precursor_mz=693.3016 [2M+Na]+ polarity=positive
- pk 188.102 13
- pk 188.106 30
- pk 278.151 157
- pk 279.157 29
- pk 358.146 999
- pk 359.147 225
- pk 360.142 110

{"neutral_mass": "335.1555", "formula": "C18H25NO3S", "fragments": "358.146 C18H25NNaO3S+, 278.151 C17H21NNaO+", "groups": "amide; sulfone; benzene ring; pyrrolidine", "smiles": "CC1C(Cc2ccccc2)CCN1C(=O)C1(S(C)(=O)=O)CCC1", "instrument": "Bruker timsTOF Pro 2", "collision_energy": "60 eV", "ccs": "255.7"}
